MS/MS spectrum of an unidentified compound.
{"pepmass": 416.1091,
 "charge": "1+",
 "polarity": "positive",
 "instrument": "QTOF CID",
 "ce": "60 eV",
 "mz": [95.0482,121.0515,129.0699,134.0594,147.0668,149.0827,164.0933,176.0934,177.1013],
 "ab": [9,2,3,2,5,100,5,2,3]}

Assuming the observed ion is [M+H]+, M is 416.1091 - 1.0073 = 415.1018 Da.
Allowing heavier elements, C19H22BrN5O fits at +2.5 ppm (RDBE 11).
Fragment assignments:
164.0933 C7H10N5+, loss of C12H13BrO
149.0827 C7H9N4+, loss of C12H14BrNO
147.0668 C7H7N4+, loss of C12H16BrNO
95.0482 C6H7O+, loss of C13H16BrN5
Which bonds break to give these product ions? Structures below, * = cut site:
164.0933 *Nc1ccc2nnc(CC)n2n1
149.0827 *c1ccc2nnc(CC)n2n1
147.0668 *c1ccc2nnc(CC)n2n1
95.0482 *CC1(*)CCOCC1
On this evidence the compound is N-{[4-(3-bromophenyl)oxan-4-yl]methyl}-3-ethyl-[1,2,4]triazolo[4,3-b]pyridazin-6-amine (C19H22BrN5O), SMILES CCc1nnc2ccc(NCC3(c4cccc(Br)c4)CCOCC3)nn12.
